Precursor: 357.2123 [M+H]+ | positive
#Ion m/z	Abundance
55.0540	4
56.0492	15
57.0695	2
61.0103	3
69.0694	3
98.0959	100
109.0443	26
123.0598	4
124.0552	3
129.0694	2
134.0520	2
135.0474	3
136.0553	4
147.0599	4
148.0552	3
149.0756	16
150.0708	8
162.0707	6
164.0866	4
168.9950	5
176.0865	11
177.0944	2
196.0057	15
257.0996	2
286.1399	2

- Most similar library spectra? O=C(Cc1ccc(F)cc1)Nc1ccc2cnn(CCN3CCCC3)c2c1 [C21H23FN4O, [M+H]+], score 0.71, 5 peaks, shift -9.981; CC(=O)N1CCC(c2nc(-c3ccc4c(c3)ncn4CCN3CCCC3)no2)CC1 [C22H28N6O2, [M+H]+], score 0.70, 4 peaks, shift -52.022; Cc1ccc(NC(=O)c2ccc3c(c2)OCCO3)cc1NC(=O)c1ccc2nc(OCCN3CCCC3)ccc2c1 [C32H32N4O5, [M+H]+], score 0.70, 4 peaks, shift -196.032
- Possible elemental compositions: C11H29ClN8O3 (-0.3 ppm), C19H33ClN2S (-0.8 ppm), C17H29FN4OS (+1.2 ppm), C22H26F2N2 (-3.9 ppm); 20 CHNOPSFCl formulas within 5 ppm
- Neutral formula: C22H26F2N2
- Substructure-indicative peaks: 109.0443 = fluorobenzyl
- Structural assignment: c1cc(C2CCCN(CCN3CCCC3)c3cc(F)ccc32)ccc1F
- Instrument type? Orbitrap ID-X
- Energy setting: 60% (normalized)
